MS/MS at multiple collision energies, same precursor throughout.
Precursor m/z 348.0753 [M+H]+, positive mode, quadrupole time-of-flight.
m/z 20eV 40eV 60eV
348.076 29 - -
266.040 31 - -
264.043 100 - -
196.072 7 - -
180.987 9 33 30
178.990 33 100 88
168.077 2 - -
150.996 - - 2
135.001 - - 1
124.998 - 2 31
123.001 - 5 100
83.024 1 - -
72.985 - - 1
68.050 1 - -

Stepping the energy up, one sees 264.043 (C13H11ClNO3+) lose its lead to 123.001 (C7H4Cl+).
{"fragments": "264.043 C13H11ClNO3+, 178.990 C9H4ClO2+, 123.001 C7H4Cl+", "formula": "C16H14ClN3O4", "smiles": "Cc1noc(C2CC(O)CN2C(=O)c2cc3cc(Cl)ccc3o2)n1"}
